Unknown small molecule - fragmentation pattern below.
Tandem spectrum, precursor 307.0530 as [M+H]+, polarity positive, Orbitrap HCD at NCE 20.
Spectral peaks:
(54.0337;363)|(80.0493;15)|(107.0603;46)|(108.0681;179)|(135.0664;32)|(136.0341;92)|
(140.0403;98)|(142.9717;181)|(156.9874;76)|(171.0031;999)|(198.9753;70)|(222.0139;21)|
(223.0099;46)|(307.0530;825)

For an [M+H]+ ion, the uncharged species has mass 307.0530 - 1.0073 = 306.0457 Da.
Candidates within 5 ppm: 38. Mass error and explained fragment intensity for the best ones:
C12H11ClN6S +0.9 ppm, 95%
C9H11F5N2O2S -1.4 ppm, 85%
C8H12FN6O2PS -2.2 ppm, 97%
C9H12ClFN6OS -2.8 ppm, 97%
Tie-break: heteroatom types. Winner C12H11ClN6S (+0.9 ppm, RDBE 10); runner-up C8H12FN6O2PS needs more element kinds.
Fragment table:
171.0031 C8H8ClS+, loss of C4H4N6
156.9874 C7H6ClS+, loss of C5H6N6
142.9717 C6H4ClS+, loss of C6H8N6
136.0341 C8H8S+, loss of C4H4ClN6
Substructures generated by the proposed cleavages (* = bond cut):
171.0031 *CCSc1ccc(Cl)cc1
156.9874 *CSc1ccc(Cl)cc1
142.9717 *Sc1ccc(Cl)cc1
136.0341 *CCSc1ccc(*)cc1
Note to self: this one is Clc1ccc(SCCNc2ccc3nnnn3n2)cc1, C12H11ClN6S.
